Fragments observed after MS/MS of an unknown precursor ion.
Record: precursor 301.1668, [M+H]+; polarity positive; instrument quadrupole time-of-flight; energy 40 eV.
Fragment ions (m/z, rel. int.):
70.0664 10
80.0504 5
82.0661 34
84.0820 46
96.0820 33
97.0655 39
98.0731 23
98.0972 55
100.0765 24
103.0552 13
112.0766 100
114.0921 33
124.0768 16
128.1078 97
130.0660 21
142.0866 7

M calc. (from [M+H]+): 301.1668 - 1.0073 = 300.1595 Da
25 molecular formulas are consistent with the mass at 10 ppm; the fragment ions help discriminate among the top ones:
C13H21FN4O3 -0.8 ppm, 96%
C14H25N2O3P -2.5 ppm, 96%
C16H20N4O2 +3.0 ppm, 100%
C9H17FN10O +8.1 ppm, 100%
Rather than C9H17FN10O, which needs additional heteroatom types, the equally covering C16H20N4O2 is selected (+3.0 ppm, RDBE 9).
Sub-formulas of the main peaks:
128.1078 C7H14NO+, loss of C9H7N3O
112.0766 C6H10NO+, loss of C10H11N3O
98.0972 C6H12N+, loss of C10H9N3O2
97.0655 C6H9O+, loss of C10H12N4O
84.0820 C5H10N+, loss of C11H11N3O2
Annotated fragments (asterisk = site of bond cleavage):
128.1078 *CC(=O)N1CCCC1C*
112.0766 *N1CCCC1COC
97.0655 *CCCC(*)COC
84.0820 *CC1CCCN1*
The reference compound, COCC1CCCN1C(=O)Cn1cc(-c2ccccc2)nn1, has the formula C16H20N4O2.
